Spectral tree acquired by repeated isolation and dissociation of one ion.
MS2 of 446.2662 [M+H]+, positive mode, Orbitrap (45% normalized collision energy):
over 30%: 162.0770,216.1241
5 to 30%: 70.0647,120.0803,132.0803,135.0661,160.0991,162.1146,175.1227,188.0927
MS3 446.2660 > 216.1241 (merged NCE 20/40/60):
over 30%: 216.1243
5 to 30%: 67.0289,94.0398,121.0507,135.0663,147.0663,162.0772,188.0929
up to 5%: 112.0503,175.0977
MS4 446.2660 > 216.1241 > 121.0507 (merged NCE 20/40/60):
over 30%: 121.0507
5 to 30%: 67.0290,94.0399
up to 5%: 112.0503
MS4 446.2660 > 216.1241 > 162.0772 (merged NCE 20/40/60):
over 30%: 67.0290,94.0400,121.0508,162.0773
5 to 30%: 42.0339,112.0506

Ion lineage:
C25H32N7O+ -(C14H18N2O)-> C11H14N5+ -(C6H9N)-> C5H5N4+
C25H32N7O+ -(C14H18N2O)-> C11H14N5+ -(C4H6)-> C7H8N5+
FORMULA: C25H31N7O
SMILES: Cc1nnc2ccc(N3CCC(OCC#CCN4CCN(c5ccccc5)CC4)CC3)nn12
NAME: 1-{4-[(1-{3-methyl-[1,2,4]triazolo[4,3-b]pyridazin-6-yl}piperidin-4-yl)oxy]but-2-yn-1-yl}-4-phenylpiperazine
